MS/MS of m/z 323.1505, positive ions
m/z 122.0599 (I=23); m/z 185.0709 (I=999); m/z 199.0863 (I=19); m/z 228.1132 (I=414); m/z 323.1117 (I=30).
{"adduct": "[M+H]+", "neutral_mass": "322.1430", "candidate_formulas": "C18H18N4O2 (+0.8 ppm), C18H26OS2 (+2.2 ppm), C10H22N6O4S (+2.8 ppm), C13H19ClN8 (+3.4 ppm), C13H18F4N4O (+4.8 ppm); 21 CHNOPSFCl formulas within 5 ppm", "formula": "C18H18N4O2", "instrument": "Orbitrap ID-X", "collision_energy": "NCE 30"}
